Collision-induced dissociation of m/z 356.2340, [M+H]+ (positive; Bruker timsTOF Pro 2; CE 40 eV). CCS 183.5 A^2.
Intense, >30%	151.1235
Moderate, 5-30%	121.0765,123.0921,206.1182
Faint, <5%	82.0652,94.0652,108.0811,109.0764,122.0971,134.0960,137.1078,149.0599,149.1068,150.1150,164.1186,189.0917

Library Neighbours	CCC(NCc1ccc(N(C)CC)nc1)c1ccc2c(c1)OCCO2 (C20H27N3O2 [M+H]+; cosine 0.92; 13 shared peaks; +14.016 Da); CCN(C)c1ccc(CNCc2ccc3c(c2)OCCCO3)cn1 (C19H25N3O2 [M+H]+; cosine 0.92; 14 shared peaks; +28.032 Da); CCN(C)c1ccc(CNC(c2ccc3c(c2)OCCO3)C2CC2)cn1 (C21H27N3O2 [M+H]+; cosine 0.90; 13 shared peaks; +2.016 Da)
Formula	C21H29N3O2
Fragments	206.1182 C12H16NO2+, 151.1235 C9H15N2+, 123.0921 C7H11N2+
Rdbe	9
Name	5-({[1-(2,3-dihydro-1,4-benzodioxin-6-yl)-2-methylpropyl]amino}methyl)-N-ethyl-N-methylpyridin-2-amine
Smiles	CCN(C)c1ccc(CNC(c2ccc3c(c2)OCCO3)C(C)C)cn1
